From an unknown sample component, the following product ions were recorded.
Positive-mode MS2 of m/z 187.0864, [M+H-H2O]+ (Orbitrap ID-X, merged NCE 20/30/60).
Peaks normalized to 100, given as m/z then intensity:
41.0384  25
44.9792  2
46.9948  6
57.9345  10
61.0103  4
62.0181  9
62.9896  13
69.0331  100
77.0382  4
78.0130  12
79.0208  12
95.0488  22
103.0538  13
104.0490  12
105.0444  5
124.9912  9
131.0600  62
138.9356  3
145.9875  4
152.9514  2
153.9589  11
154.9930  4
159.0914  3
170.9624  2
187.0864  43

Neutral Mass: 204.0899
Precursor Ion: C11H11N2O+
Formula: C11H12N2O2
Rdbe: 7
Groups: carboxylic acid; benzene ring; pyrazole
Smiles: CC(Cn1ncc2ccccc21)C(=O)O
